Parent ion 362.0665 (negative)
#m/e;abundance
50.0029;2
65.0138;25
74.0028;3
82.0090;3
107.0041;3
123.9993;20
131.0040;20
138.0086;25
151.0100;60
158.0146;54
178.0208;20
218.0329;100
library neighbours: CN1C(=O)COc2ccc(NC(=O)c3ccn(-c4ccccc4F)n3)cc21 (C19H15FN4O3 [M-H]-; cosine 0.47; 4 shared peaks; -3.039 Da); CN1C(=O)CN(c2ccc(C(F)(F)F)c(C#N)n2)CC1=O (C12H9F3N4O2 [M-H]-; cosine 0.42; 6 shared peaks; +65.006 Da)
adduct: [M-H]-
formula: C16H9F4N5O
rdbe: 13
groups: amide, nitrile, benzene ring, pyrazole, pyrimidine
smiles: N#Cc1ccc(NC(=O)c2cc3nc(C(F)F)cc(C(F)F)n3n2)cc1
instrument: Orbitrap ID-X
collision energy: 60% (normalized)
